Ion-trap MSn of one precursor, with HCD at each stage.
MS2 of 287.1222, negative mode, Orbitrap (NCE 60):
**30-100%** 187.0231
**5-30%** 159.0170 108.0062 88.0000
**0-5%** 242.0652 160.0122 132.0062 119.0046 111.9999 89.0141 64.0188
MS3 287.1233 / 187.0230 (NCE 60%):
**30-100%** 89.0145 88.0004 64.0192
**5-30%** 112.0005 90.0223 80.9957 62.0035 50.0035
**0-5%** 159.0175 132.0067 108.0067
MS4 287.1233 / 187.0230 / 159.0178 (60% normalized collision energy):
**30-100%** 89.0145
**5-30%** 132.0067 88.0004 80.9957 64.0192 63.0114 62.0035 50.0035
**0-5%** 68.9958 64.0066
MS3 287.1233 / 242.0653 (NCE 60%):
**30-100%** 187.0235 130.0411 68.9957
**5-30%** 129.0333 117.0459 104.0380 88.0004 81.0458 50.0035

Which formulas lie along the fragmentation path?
C11H14F3N6-, minus C5H12N2 gives C6H2F3N4-, minus N2 gives C6H2F3N2-
C11H14F3N6-, minus C2H7N gives C9H7F3N5-
1. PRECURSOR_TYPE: [M-H]-
2. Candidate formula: C11H15F3N6
3. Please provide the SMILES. CCN(C)CCNc1ccc2nnc(C(F)(F)F)n2n1
